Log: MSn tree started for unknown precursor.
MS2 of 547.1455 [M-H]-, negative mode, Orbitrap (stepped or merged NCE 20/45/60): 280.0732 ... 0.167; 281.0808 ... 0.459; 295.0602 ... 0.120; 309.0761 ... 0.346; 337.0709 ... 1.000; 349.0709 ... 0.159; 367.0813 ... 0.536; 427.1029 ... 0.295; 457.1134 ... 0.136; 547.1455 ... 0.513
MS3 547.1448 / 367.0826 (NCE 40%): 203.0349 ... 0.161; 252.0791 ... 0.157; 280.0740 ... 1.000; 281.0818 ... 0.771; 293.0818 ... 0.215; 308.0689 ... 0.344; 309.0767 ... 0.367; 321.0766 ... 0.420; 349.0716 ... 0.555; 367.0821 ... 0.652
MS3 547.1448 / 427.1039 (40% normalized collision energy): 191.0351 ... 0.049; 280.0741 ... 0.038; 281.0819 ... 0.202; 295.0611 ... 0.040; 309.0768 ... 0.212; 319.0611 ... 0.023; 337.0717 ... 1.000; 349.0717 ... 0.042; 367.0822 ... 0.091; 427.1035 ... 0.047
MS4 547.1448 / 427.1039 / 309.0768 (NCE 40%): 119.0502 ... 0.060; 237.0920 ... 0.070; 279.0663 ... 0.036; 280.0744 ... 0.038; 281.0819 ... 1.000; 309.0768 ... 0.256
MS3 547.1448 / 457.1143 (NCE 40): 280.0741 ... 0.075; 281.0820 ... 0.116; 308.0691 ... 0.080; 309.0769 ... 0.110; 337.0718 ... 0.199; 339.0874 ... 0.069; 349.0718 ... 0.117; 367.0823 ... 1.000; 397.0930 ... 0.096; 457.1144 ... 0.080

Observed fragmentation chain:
C26H27O13-, minus C6H12O6 gives C20H15O7-
C26H27O13-, minus C4H8O4 gives C22H19O9-, minus C4H6O4 gives C18H13O5-
C26H27O13-, minus C3H6O3 gives C23H21O10-
Neutral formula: C26H28O13. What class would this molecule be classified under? Flavonoids / Flavonoid glycosides. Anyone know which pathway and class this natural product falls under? Shikimates and Phenylpropanoids / Flavonoids. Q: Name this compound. Chrysin 6-C-glucoside 8-C-arabinoside. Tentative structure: c12oc(-c3ccccc3)cc(=O)c1c(O)c(C1OC(CO)C(O)C(O)C1O)c(O)c2C1OCC(O)C(O)C1O. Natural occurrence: Scutellaria baicalensis.
